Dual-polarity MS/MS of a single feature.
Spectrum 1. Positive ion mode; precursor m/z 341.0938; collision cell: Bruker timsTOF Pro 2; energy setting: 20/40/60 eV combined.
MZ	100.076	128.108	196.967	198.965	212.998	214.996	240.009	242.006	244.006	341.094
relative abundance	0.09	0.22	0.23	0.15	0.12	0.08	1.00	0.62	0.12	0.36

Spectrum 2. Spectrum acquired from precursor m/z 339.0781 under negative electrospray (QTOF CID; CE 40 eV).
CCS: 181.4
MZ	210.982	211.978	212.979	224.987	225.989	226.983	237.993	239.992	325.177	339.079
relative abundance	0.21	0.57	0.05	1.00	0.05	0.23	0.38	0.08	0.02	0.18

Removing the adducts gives 340.0865 from 341.0938 as [M+H]+, 340.0854 from 339.0781 as [M-H]-.
formula: C15H18Cl2N4O
fragments: from the [M+H]+ precursor, 240.009 C10H8Cl2N3+; 196.967 C8H3Cl2N2+; 128.108 C7H14NO+; 100.076 C5H10NO+
smiles: Clc1cc2ncc(NCCN3CCCOCC3)nc2cc1Cl
